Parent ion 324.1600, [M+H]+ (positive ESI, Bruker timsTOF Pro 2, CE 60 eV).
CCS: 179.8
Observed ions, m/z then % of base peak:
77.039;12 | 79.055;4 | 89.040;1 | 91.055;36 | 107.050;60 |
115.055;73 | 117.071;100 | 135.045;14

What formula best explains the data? C20H21NO3. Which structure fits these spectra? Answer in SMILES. CN(Cc1ccc(C(=O)O)cc1)C(=O)CC1CCc2ccccc21.
